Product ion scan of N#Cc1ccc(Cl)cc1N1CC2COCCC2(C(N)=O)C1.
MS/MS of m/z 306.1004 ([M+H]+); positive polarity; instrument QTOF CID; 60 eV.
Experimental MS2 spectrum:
DOMINANT (>30%):
135.995 [C7H3ClN+] 163.007 [C8H4ClN2+] 165.022 [C8H6ClN2+] 167.071 168.069 [C11H8N2+] 180.080 181.080 203.037 [C11H8ClN2+] 215.039 [C12H8ClN2+]
INTERMEDIATE (5-30%):
138.011 [C7H5ClN+] 179.069 182.085 193.075 [C13H9N2+] 195.091 [C13H11N2+] 201.034 202.034 214.042 [C13H9ClN+] 216.044
CCS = 166.4
